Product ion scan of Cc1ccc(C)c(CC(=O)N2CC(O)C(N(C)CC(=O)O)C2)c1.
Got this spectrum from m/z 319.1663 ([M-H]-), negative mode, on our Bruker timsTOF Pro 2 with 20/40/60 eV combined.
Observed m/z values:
# S over 30%
173.093; 319.167
# M 5 to 30%
119.086; 127.087; 145.066; 204.104
# W up to 5%
84.010; 275.176
Collision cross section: 186.2
